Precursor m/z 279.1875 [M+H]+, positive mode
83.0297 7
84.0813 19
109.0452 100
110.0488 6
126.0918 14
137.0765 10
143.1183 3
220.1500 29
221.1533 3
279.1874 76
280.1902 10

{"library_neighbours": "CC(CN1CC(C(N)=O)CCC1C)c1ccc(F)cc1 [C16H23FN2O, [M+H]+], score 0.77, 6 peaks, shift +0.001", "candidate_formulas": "C16H23FN2O (+2.8 ppm), C14H28FO2P (-3.1 ppm), C8H22N8O3 (-4.5 ppm), C13H27FN2OS (-9.3 ppm); 11 CHNOPSFCl formulas within 10 ppm", "formula": "C16H23FN2O", "fragments": "220.1500 C14H19FN+; 143.1183 C7H15N2O+; 137.0765 C9H10F+; 126.0918 C7H12NO+; 109.0452 C7H6F+; 84.0813 C5H10N+", "smiles": "CC(=O)NC1CCCN(CC(C)c2ccc(F)cc2)C1", "instrument": "Bruker timsTOF Pro 2", "collision_energy": "20/40/60 eV combined"}
